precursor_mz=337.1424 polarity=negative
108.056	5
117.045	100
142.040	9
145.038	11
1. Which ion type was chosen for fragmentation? [M-H]-
2. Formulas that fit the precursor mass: C17H18N6O2 (+1.6 ppm), C14H24F6S (-1.8 ppm), C14H22N6O2S (-8.3 ppm); 56 CHNOPSFCl formulas within 10 ppm
3. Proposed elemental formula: C17H18N6O2
4. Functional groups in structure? amide, lactam, benzene ring, pyrazole
5. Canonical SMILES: Cc1cc(N2CCC(NC(=O)c3n[nH]c4ccccc34)C2=O)n(C)n1
6. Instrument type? Bruker timsTOF Pro 2
7. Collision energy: 60 eV
8. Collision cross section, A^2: 206.9
